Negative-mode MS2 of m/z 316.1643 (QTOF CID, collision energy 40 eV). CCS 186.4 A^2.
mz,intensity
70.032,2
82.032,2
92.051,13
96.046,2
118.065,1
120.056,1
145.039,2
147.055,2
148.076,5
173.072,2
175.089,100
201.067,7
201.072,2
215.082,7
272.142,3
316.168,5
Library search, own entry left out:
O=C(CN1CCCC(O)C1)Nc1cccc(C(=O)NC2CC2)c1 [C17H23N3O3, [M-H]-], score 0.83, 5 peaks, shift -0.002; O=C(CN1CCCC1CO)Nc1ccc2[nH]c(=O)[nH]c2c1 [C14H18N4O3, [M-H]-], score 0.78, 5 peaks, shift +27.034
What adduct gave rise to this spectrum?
[M-H]-
Possible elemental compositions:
C12H23F4N3O2 (-3.4 ppm), C18H21F2N3 (+3.9 ppm), C10H25F2N5O2S (+5.9 ppm), C17H23N3O3 (-7.5 ppm); 22 CHNOPSFCl formulas within 10 ppm
Assigned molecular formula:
C17H23N3O3
Formula, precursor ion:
C17H22N3O3-
Product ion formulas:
272.142 C15H18N3O2-, 215.082 C12H11N2O2-, 201.067 C11H9N2O2-, 175.089 C10H11N2O-, 148.076 C9H10NO-, 92.051 C6H6N-
Can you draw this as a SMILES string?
O1CCN(CC(=O)Nc2cccc(C(=O)NC3CC3)c2)CC1C
